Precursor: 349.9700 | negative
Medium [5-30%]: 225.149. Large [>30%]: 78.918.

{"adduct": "[M-H]-", "formula": "C11H14BrNO5S", "fragments": "78.918 Br-", "name": "3-(N-methyl-2-bromo-4-methoxybenzenesulfonamido)propanoic acid", "smiles": "COc1ccc(S(=O)(=O)N(C)CCC(=O)O)c(Br)c1", "instrument": "Bruker timsTOF Pro 2", "collision_energy": "40 eV", "ccs": "181.9"}
